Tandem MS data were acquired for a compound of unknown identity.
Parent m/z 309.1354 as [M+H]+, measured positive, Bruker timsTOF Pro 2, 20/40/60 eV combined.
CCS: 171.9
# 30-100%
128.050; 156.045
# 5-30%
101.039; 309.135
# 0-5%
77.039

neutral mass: 308.1273
precursor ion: C17H17N4O2+
fragments: 156.045 C10H6NO+, 128.050 C9H6N+, 77.039 C6H5+
diagnostic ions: 77.039 = phenyl
formula: C17H16N4O2
rdbe: 12
groups: amide, benzene ring, pyridine, pyrrolidine
smiles: Cc1nc(C2CCCN2C(=O)c2cncc3ccccc23)no1
name: 4-[2-(5-methyl-1,2,4-oxadiazol-3-yl)pyrrolidine-1-carbonyl]isoquinoline
